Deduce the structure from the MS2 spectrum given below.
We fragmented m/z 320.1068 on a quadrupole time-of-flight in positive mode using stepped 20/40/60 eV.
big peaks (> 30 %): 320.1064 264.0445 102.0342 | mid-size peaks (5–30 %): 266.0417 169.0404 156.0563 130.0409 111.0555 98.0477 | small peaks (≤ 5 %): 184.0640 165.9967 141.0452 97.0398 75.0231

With [M+H]+ as the ion type, we get M = 320.1068 - 1.0073 = 319.0995.
Elemental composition C15H17N3O3S (+1.4 ppm, RDBE 9), picked from 60 formulas within 10 ppm.
MS2 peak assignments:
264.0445 C11H10N3O3S+, loss of butene (C4H8)
111.0555 C5H7N2O+, loss of C10H11NO2S
102.0342 C7H4N+, loss of C8H14N2O3S
98.0477 C4H6N2O+, loss of C11H12NO2S
97.0398 C4H5N2O+, loss of C11H13NO2S
Rough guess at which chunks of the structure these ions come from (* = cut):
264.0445 *N(c1cc(C)on1)S(=O)(=O)c1cccc(C#N)c1
111.0555 *CN(*)c1cc(C)on1
102.0342 *c1cccc(C#N)c1
98.0477 *N(*)c1cc(C)on1
Answer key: 3-cyano-N-(5-methyl-1,2-oxazol-3-yl)-N-(2-methylpropyl)benzene-1-sulfonamide (C15H17N3O3S); SMILES C(#N)c1cccc(S(=O)(=O)N(CC(C)C)c2cc(C)on2)c1
